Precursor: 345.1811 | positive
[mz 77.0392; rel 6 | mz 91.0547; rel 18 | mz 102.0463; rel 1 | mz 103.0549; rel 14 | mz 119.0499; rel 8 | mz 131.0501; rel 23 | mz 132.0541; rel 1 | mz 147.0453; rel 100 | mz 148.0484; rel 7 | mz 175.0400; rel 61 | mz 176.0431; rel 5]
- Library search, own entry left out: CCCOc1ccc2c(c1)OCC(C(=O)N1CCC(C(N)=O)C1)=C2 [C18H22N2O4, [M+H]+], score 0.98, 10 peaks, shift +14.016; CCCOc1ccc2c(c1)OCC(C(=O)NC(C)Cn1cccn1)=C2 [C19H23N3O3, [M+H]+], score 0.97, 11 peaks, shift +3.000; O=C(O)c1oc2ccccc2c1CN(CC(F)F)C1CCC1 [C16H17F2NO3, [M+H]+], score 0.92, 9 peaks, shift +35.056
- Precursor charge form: [M+H]+
- Formulas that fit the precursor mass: C19H24N2O4 (+0.6 ppm), C14H27F3N2O2S (-2.1 ppm), C22H26ClF (+9.1 ppm); 52 CHNOPSFCl formulas within 10 ppm
- MolecularFormula: C19H24N2O4
- Do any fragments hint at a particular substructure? 147.0453 = coumaroyl acylium; 91.0547 = benzyl/tropylium; 77.0392 = phenyl
- Unsaturation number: 9
- Can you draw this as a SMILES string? CCCOc1ccc2c(c1)OCC(C(=O)N1CCCC(C(N)=O)C1)=C2
- Instrument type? Bruker timsTOF Pro 2
- Collision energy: 60 eV
- CCS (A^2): 190.1
